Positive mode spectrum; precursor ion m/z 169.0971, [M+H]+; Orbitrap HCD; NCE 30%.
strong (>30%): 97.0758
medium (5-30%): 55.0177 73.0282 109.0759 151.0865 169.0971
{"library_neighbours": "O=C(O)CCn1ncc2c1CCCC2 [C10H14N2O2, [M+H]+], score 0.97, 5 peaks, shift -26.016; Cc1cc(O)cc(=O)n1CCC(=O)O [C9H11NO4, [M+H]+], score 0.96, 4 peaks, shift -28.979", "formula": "C8H12N2O2", "precursor_ion": "C8H13N2O2+", "neutral_losses": "H2O (water) to 151.0865, C2H4O2 (acetic acid) to 109.0759", "smiles": "Cc1cc(C)n(CCC(=O)O)n1"}
